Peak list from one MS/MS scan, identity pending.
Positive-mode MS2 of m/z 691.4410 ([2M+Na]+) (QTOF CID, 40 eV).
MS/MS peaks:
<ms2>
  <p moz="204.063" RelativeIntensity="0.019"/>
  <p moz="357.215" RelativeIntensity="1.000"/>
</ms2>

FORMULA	C19H30N2O3
SMILES	COCC(NC(=O)N1CCC(C2CCCC2)CC1)c1ccc(C)o1
